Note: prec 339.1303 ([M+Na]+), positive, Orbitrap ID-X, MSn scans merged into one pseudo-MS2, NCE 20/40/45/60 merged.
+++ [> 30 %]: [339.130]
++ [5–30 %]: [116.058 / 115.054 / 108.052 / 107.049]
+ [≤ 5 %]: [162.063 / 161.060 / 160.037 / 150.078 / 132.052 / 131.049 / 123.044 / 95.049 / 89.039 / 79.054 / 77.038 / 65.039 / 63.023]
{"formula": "C17H20N2O4", "rdbe": "9", "smiles": "O(CC(=O)NCCCNC(=O)c1ccco1)c1ccccc1C"}
